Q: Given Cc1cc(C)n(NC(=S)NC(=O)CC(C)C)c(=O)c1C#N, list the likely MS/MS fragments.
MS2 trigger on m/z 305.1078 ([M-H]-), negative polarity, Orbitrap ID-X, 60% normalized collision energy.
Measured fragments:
large, 30-100%: [125.071]
medium, 5-30%: [147.056 [C8H7N2O-]	146.048 [C8H6N2O-]	72.986 [CHN2S-]]
small, 0-5%: [162.066 [C8H8N3O-]	57.975 [CNS-]]
